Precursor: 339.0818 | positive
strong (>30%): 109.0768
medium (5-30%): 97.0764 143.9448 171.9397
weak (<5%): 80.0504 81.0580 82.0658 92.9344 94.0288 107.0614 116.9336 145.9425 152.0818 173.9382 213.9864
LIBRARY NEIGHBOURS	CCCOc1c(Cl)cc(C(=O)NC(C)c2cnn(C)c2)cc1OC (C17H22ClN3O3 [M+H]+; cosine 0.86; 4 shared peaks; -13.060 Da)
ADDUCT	[M+H]+
FORMULA	C14H19BrN4O
SMILES	C(=O)(NCc1cnn(C)c1C)c1cc(Br)cn1C(C)C
NAME	4-bromo-N-[(1,5-dimethyl-1H-pyrazol-4-yl)methyl]-1-(propan-2-yl)-1H-pyrrole-2-carboxamide
INSTRUMENT	Bruker timsTOF Pro 2
COLLISION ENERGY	60 eV
CCS	182.7
